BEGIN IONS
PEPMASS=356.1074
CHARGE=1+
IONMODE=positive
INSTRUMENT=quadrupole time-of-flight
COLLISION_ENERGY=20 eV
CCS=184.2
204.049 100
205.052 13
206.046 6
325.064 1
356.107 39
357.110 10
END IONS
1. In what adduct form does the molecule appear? [M+H]+
2. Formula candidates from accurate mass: C11H23ClN5O2PS (+0.7 ppm), C15H24ClF2NS2 (-1.6 ppm), C18H17N3O3S (+3.0 ppm), C11H18FN3O9 (-7.3 ppm), C15H19ClFN5S (-9.1 ppm); 94 CHNOPSFCl formulas within 10 ppm
3. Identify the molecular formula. C18H17N3O3S
4. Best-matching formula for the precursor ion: C18H18N3O3S+
5. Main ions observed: 204.049 C11H10NOS+
6. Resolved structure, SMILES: CNC(=O)c1ccc(=O)n(Cc2csc(-c3ccccc3OC)n2)c1
